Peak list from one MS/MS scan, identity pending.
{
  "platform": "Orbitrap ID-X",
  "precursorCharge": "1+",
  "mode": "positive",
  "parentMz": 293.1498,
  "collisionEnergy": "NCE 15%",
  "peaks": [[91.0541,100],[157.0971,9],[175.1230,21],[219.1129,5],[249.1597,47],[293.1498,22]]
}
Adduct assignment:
[M+H]+
Losses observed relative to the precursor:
CO2 (carbon dioxide) to 249.1597
What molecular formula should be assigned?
C15H20N2O4
SMILES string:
CCOC(=O)C1CNCCN1C(=O)OCc1ccccc1
